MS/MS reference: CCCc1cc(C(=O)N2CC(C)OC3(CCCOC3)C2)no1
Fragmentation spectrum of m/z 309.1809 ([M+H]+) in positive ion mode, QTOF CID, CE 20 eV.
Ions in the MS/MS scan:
- 79.055 : 28
- 97.065 : 1000
- 195.113 : 366
- 209.129 : 40
- 213.124 : 78
- 225.124 : 97
- 309.182 : 238
